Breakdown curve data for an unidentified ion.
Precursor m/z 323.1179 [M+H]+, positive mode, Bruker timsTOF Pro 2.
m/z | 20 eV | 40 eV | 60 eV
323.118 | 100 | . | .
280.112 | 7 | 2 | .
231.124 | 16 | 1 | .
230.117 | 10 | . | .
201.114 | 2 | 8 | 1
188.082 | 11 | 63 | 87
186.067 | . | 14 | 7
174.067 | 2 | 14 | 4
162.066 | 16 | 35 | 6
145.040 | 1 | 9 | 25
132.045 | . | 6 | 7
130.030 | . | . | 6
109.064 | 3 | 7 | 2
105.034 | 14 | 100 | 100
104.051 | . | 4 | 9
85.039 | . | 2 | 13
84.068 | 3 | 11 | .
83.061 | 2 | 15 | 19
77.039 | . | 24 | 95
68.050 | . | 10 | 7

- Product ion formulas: 231.124 C12H15N4O+, 188.082 C10H10N3O+, 186.067 C10H8N3O+, 174.067 C9H8N3O+, 162.066 C8H8N3O+, 145.040 C8H5N2O+, 84.068 C4H8N2+, 83.061 C4H7N2+
- Neutral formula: C14H18N4O3S
- Any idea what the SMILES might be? CCS(=O)(=O)N1CCN(c2noc(-c3ccccc3)n2)CC1
